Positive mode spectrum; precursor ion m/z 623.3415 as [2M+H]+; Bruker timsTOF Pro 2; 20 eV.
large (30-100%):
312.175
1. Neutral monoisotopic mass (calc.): 311.1667
2. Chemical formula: C15H25N3O2S
3. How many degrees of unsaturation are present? 5
